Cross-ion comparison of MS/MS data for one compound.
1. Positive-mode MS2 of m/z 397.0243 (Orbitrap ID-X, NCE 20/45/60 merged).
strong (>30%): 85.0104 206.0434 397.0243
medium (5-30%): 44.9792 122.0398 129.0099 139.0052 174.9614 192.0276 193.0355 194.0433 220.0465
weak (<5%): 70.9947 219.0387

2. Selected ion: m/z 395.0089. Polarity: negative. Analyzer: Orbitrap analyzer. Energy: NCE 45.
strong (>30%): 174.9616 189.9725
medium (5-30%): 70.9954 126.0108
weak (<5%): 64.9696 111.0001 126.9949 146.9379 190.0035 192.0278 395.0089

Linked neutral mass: 396.0170 from 397.0243 as [M+H]+; 396.0162 from 395.0089 as [M-H]-
Q: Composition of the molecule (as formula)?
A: C17H14ClFN2O2S2
Q: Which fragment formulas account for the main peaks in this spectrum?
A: from the [M-H]- precursor, 189.9725 C6H5ClNO2S-; 174.9616 C6H4ClO2S-
Q: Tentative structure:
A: O=S(=O)(NCCc1csc(-c2ccc(F)cc2)n1)c1cccc(Cl)c1
